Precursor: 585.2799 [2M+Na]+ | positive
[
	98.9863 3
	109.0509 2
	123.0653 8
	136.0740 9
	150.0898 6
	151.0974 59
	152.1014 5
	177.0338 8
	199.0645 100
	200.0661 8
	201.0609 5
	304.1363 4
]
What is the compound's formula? C15H23NO2S. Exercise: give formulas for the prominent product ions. 199.0645 C7H14NNaO2S+, 150.0898 C7H13NNaO+, 136.0740 C6H11NNaO+. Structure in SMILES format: C(=O)(NC(C)(C)C)C(C)S(=O)Cc1cccc(C)c1. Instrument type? Bruker timsTOF Pro 2. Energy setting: 60 eV. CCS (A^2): 250.5.
